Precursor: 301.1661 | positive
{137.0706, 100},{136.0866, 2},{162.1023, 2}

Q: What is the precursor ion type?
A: [M+H]+
Q: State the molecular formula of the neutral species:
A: C16H20N4O2
Q: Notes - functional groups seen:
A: amide; pyridine; pyrazole
Q: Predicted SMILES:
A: Cc1cc(OC2CN(C(=O)c3c(C)nn(C)c3C)C2)ccn1
Q: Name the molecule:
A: 2-methyl-4-{[1-(1,3,5-trimethyl-1H-pyrazole-4-carbonyl)azetidin-3-yl]oxy}pyridine
Q: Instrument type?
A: Orbitrap ID-X
Q: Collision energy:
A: NCE 60%
